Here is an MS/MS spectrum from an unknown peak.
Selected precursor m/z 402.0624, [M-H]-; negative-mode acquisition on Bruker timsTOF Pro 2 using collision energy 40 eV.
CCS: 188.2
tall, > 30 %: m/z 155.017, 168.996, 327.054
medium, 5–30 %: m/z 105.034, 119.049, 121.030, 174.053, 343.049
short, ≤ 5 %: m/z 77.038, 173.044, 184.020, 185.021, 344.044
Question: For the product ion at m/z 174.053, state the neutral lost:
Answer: C9H8O5S
Question: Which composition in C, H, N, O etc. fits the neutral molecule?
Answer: C17H16F3NO5S
Question: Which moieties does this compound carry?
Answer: carboxylic acid; methoxy; aniline nitrogen; sulfonamide; benzene ring; trifluoromethyl
Question: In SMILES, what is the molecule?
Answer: COc1ccc(CC(=O)O)cc1S(=O)(=O)Nc1ccc(C)c(C(F)(F)F)c1
